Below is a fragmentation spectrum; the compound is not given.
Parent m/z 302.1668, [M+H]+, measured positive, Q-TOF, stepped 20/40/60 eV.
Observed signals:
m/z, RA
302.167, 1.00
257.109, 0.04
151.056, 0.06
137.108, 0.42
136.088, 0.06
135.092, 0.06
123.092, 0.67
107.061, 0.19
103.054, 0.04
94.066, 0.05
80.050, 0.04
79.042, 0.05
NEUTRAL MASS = 301.1590
FORMULA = C17H20FN3O
RDBE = 9
SMILES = CN(C)c1ccncc1CNC1CCOc2ccc(F)cc21
